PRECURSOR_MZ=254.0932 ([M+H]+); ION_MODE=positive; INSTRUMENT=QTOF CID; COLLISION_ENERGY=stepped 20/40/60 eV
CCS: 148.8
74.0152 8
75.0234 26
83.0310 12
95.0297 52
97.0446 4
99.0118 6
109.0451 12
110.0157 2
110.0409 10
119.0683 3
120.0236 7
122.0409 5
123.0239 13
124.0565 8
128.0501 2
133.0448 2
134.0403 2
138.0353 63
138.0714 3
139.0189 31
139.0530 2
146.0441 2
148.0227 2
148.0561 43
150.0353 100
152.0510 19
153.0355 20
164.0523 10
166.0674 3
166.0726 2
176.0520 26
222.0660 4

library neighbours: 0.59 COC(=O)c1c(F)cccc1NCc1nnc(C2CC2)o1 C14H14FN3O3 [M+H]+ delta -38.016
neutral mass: 253.0863
formula: C11H12FN3O3
fragments: 109.0451 C7H6F+
rdbe: 7
smiles: COCC(O)Cn1nnc2cc(F)ccc2c1=O
name: 7-fluoro-3-[(2S)-2-hydroxy-3-methoxypropyl]-3,4-dihydro-1,2,3-benzotriazin-4-one
